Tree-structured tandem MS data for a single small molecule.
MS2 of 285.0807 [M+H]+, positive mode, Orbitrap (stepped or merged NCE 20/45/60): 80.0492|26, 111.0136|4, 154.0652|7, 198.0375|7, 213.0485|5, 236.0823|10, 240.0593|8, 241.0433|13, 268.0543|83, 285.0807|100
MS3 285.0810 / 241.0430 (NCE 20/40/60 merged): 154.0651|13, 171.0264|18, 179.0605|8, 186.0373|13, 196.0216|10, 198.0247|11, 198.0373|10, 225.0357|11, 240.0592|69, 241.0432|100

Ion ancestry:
C14H13N4OS+, minus CH4N2 gives C13H9N2OS+
Formula: C14H12N4OS
Class: Benzodiazines
Name: Nolatrexed
Smiles: Cc1ccc2[nH]c(N)nc(=O)c2c1Sc1ccncc1
